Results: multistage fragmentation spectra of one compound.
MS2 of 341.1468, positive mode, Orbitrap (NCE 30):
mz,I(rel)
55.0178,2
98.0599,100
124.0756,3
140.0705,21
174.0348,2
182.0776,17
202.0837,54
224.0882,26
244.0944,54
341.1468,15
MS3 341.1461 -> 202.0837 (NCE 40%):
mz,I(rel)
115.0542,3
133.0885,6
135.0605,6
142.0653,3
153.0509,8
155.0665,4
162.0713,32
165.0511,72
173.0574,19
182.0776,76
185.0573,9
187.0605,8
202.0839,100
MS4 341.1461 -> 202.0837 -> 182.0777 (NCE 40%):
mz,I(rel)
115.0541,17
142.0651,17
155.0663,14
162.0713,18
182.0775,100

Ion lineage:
C17H20F3N2O2+ -(C7H9NO2)-> C10H11F3N+ -(FH)-> C10H10F2N+
Adduct	[M+H]+
Formula	C17H19F3N2O2
Smiles	O=C1CCCC(CC(=O)N2CCc3cccc(C(F)(F)F)c3C2)N1
